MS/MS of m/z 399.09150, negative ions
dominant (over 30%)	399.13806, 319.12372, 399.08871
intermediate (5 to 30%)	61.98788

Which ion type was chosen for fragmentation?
[M+Cl]-
What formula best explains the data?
C21H17FN2O3
MS2 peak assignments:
319.12372 C20H16FN2O-
Instrument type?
Orbitrap ID-X
Collision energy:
NCE 15
